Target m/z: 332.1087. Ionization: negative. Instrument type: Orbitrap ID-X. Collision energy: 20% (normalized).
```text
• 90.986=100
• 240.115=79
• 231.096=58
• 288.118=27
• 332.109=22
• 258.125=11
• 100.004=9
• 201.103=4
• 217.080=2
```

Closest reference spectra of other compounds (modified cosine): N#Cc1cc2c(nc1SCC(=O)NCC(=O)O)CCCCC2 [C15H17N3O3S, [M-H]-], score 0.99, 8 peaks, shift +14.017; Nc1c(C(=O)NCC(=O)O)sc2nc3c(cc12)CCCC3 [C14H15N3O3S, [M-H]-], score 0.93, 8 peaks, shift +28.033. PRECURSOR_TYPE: [M-H]-. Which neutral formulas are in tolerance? C16H17ClFN5 (+1.0 ppm), C14H13F2N7O (+3.0 ppm), C16H19N3O3S (+3.8 ppm), C15H22Cl2FN3 (-4.5 ppm); 32 CHNOPSFCl formulas within 5 ppm. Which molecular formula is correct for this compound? C16H19N3O3S. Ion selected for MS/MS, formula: C16H18N3O3S-. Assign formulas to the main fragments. 288.118 C15H18N3OS-; 231.096 C13H15N2S-; 100.004 C3H2NO3-. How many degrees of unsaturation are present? 9. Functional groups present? carboxylic acid; amide; nitrile; thioether; pyridine. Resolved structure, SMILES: CCC1CCc2nc(SCC(=O)NCC(=O)O)c(C#N)cc2C1.
